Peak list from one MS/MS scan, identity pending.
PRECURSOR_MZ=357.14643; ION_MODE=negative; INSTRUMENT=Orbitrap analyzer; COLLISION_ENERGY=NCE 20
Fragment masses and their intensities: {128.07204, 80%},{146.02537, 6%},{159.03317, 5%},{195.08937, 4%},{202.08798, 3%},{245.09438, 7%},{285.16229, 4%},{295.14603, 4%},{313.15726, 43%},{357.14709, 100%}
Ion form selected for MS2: [M-H]-. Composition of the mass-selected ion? C19H21N2O5-. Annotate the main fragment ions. 313.15726 C18H21N2O3-, 245.09438 C13H13N2O3-, 159.03317 C9H5NO2-, 146.02537 C8H4NO2-, 128.07204 C6H10NO2-. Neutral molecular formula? C19H22N2O5. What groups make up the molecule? carboxylic acid, amide, imide, benzene ring, pyrrolidine. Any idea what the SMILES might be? CC(C)C(C(=O)N1CCC(C)(C(=O)O)C1)N1C(=O)c2ccccc2C1=O.
